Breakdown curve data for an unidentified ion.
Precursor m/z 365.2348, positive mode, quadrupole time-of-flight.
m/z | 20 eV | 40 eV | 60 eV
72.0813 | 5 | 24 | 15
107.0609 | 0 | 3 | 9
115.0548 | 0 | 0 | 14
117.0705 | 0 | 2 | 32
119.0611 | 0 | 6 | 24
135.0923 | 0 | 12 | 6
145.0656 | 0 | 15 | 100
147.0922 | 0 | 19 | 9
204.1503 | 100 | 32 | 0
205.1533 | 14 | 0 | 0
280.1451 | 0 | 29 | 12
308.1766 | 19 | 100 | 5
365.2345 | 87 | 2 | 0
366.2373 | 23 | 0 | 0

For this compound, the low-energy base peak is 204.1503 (C12H18N3+) and the high-energy base peak is 145.0656 (C10H9O+).
adduct: [M+H]+
formula: C22H28N4O
smiles: CN1CCCN(c2ccc(CNC(=O)c3ccc4c(c3)CCC4)cn2)CC1
